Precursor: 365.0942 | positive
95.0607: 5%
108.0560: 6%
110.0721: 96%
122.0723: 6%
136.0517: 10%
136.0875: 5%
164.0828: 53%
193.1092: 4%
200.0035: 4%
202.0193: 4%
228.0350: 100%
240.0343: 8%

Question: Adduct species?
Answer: [M+H]+
Question: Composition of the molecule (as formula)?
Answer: C17H18Cl2N4O
Question: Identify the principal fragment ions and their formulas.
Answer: 240.0343 C12H12Cl2N+; 228.0350 C11H12Cl2N+; 110.0721 C5H8N3+
Question: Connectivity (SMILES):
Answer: Cn1cc(N2CCC(N3CCc4c(Cl)cc(Cl)cc4C3)C2=O)cn1
Question: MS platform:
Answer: Bruker timsTOF Pro 2
Question: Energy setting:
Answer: 40 eV
Question: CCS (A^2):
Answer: 188.3
